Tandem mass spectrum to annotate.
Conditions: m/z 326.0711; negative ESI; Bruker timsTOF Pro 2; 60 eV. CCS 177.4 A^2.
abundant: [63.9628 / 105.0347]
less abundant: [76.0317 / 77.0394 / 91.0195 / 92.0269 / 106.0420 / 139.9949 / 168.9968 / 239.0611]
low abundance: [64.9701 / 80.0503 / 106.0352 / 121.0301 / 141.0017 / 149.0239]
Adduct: [M-H]-
Formula: C14H17NO6S
Rdbe: 7
Groups: carboxylic acid, methoxy, sulfonamide, benzene ring
Smiles: C(=O)(O)c1ccc(S(=O)(=O)N(C2CC2)C2COC2)c(OC)c1
Name: 4-[cyclopropyl(oxetan-3-yl)sulfamoyl]-3-methoxybenzoic acid
